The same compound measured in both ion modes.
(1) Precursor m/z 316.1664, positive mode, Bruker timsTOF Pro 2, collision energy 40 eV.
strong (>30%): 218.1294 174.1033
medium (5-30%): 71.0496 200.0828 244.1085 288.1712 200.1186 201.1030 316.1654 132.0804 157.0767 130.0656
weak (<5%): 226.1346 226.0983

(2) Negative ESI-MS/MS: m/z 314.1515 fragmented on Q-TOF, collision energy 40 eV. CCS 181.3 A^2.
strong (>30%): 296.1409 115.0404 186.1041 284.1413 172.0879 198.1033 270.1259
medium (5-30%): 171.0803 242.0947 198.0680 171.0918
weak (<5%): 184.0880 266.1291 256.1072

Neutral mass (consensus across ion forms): 315.1591 from 316.1664 as [M+H]+, 315.1588 from 314.1515 as [M-H]-
formula	C17H21N3O3
fragments	from the [M+H]+ precursor, 244.1085 C13H14N3O2+; 218.1294 C12H16N3O+; 200.0828 C11H10N3O+; 174.1033 C10H12N3+; 71.0496 C4H7O+
smiles	Cc1ccccc1-c1cc(NC(=O)C2CCCO2)n(CCO)n1
